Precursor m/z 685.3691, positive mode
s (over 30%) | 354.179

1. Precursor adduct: [2M+Na]+
2. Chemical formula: C18H25N3O3
3. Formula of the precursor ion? C36H50N6NaO6+
4. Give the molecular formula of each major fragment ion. 354.179 C18H25N3NaO3+
5. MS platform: Bruker timsTOF Pro 2
6. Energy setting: 20 eV
7. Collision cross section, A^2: 252.1
